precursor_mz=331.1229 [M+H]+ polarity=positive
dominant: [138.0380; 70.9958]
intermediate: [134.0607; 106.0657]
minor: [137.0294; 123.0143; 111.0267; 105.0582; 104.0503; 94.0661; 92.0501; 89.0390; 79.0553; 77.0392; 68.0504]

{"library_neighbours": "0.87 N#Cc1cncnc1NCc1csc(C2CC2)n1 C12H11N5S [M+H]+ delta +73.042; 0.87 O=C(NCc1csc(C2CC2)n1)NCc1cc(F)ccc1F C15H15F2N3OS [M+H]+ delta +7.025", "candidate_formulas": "C16H18N4O2S (+1.7 ppm), C14H20FN2O4P (+3.5 ppm), C13H16F2N4O4 (+5.0 ppm); 68 CHNOPSFCl formulas within 10 ppm", "formula": "C16H18N4O2S", "smiles": "NC(=O)c1cccc(CNC(=O)NCc2csc(C3CC3)n2)c1", "instrument": "Bruker timsTOF Pro 2", "collision_energy": "60 eV", "ccs": "169.3"}
